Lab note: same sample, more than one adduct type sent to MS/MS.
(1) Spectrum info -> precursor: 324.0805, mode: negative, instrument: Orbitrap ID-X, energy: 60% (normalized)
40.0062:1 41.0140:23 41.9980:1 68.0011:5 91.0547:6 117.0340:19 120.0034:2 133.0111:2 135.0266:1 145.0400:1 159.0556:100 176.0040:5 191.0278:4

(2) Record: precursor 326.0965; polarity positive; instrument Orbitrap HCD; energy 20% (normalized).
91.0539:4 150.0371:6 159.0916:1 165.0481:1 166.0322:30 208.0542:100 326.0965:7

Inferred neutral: 325.0878 from 324.0805 as [M-H]-; 325.0892 from 326.0965 as [M+H]+
1. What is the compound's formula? C17H15N3O2S
2. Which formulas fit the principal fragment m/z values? from the [M+H]+ precursor, 208.0542 C9H10N3OS+, 91.0539 C7H7+
3. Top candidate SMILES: CSc1ccccc1-c1nnc(NC(=O)Cc2ccccc2)o1
